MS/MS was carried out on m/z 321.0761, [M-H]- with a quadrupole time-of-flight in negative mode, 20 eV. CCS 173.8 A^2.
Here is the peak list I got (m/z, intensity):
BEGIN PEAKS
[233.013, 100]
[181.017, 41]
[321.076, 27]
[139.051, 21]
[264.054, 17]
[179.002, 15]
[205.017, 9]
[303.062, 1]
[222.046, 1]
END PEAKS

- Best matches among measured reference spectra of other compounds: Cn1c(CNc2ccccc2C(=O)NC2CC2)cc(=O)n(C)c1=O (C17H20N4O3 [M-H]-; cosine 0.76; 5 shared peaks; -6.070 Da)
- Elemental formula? C14H15ClN4O3
- Ring/double-bond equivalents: 9
- What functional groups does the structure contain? amide; aniline nitrogen; benzene ring; pyrimidine; aryl chloride
- Structure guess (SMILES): Cn1c(CNc2cc(Cl)ccc2C(N)=O)cc(=O)n(C)c1=O
